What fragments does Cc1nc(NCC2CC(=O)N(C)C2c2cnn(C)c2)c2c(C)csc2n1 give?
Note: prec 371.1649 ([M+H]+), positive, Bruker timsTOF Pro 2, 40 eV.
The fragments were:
Major: m/z 192.0598
Moderate: m/z 95.0610 110.0608 121.0768 133.0769 135.0927 149.0718 161.0718 163.0335 180.1140 192.1144 194.0557
Minor: m/z 180.0591
